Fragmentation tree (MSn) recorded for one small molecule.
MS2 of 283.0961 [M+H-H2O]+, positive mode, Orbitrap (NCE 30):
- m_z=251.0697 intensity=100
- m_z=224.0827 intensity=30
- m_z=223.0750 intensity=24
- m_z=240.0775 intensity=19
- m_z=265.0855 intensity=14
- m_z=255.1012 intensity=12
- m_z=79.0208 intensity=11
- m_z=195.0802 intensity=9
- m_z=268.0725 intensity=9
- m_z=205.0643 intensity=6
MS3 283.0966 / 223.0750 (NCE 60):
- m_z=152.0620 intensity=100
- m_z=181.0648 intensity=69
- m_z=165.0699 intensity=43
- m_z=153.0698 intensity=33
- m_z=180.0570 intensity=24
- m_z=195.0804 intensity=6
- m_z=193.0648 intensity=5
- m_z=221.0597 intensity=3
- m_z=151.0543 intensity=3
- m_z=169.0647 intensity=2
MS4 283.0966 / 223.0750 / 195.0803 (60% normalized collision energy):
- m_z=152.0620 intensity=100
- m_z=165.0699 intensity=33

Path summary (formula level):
C17H15O4+, minus C2H4O2 gives C15H11O2+, minus CO gives C14H11O+
Formula: C17H16O5
Smiles: C(O)(c1cccc(OC)c1OC)C1OC(=O)c2ccccc21
